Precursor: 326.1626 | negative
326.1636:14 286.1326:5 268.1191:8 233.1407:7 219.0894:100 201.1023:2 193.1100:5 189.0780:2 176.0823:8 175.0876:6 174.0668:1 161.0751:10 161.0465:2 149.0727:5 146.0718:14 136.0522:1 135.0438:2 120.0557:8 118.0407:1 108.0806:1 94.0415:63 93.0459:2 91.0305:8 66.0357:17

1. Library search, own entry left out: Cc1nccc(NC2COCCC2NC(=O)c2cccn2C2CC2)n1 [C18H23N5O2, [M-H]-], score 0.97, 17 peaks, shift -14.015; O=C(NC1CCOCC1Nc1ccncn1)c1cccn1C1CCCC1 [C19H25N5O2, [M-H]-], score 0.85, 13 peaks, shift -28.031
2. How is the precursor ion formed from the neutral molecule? [M-H]-
3. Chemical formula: C17H21N5O2
4. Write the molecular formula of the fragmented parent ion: C17H20N5O2-
5. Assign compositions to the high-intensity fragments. 219.0894 C10H11N4O2-; 176.0823 C9H10N3O-; 175.0876 C10H11N2O-; 146.0718 C8H8N3-; 120.0557 C6H6N3-; 94.0415 C4H4N3-; 91.0305 C5H3N2-; 66.0357 C4H4N-
6. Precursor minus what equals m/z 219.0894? C7H9N
7. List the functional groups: amide; pyrimidine
8. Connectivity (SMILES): C1CC(NC(=O)c2cccn2C2CC2)C(Nc2ccncn2)CO1
9. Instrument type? Bruker timsTOF Pro 2
10. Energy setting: 40 eV
11. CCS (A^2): 179.3
